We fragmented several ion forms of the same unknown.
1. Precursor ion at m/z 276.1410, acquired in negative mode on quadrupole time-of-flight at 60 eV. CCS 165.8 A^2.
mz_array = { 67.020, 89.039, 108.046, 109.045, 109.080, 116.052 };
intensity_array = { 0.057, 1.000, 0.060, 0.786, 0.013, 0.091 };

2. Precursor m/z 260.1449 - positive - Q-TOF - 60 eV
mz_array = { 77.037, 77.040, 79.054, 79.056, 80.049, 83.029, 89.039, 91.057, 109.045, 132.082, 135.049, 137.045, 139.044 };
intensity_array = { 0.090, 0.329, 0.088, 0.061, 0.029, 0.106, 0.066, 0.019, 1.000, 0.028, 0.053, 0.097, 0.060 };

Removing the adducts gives 277.1483 from 276.1410 as [M-H]-, 277.1482 from 260.1449 as [M+H-H2O]+.
- MolecularFormula: C16H20FNO2
- Fragment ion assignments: from the [M-H]- precursor, 109.045 C7H6F-; 89.039 C7H5-
- Compound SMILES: Cc1cc(F)ccc1C(=O)NC1C2CCC(C2)C1CO
- Any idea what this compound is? 4-fluoro-N-[3-(hydroxymethyl)bicyclo[2.2.1]heptan-2-yl]-2-methylbenzamide
